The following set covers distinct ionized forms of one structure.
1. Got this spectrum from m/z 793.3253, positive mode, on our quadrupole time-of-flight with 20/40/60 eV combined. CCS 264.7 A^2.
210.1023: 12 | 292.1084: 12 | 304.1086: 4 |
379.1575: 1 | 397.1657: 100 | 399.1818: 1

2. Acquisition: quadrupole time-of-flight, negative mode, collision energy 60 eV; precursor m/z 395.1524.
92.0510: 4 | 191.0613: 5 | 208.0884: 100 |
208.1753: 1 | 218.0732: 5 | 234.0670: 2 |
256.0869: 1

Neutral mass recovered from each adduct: 396.1590 from 793.3253 as [2M+H]+; 396.1597 from 395.1524 as [M-H]-.
formula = C24H20N4O2
fragments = from the [2M+H]+ precursor, 397.1657 C24H21N4O2+, 304.1086 C18H14N3O2+, 292.1084 C17H14N3O2+, 210.1023 C13H12N3+
smiles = O=C(Nc1ccccc1-c1nc2ccccc2[nH]1)C1CC(=O)N(c2ccccc2)C1
